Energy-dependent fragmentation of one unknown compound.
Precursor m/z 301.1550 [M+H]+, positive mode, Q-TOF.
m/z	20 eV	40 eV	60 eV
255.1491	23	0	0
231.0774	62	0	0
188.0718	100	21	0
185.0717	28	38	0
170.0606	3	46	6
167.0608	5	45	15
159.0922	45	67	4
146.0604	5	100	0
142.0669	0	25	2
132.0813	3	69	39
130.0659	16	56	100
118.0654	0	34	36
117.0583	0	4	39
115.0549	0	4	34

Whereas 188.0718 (C11H10NO2+) is the most intense fragment under gentle conditions, 130.0659 (C9H8N+) prevails under harsh ones.
1. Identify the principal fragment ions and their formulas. 255.1491 C16H19N2O+, 231.0774 C12H11N2O3+, 188.0718 C11H10NO2+, 185.0717 C11H9N2O+, 170.0606 C11H8NO+, 167.0608 C11H7N2+, 159.0922 C10H11N2+, 146.0604 C9H8NO+
2. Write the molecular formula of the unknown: C17H20N2O3
3. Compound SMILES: CC(C(=O)NC(Cc1c[nH]c2ccccc12)C(=O)O)C1CC1
